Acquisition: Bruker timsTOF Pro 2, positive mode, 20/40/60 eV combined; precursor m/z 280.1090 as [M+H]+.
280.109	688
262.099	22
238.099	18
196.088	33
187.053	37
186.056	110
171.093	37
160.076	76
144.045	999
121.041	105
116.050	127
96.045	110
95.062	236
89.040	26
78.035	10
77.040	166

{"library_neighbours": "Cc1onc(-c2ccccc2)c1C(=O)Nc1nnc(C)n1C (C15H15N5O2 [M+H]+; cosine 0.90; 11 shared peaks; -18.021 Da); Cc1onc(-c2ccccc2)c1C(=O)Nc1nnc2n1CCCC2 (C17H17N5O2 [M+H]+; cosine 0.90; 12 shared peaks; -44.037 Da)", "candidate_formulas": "C14H18NO3P (-2.5 ppm), C16H13N3O2 (+3.4 ppm), C8H14F5N3O2 (+4.0 ppm), C11H19FNO4P (-6.6 ppm), C13H17N3O2S (-8.7 ppm); 25 CHNOPSFCl formulas within 10 ppm", "formula": "C16H13N3O2", "fragments": "186.056 C11H8NO2+, 144.045 C9H6NO+, 116.050 C8H6N+, 95.062 C5H7N2+, 77.040 C6H5+", "smiles": "Cc1onc(-c2ccccc2)c1C(=O)Nc1ccncc1"}
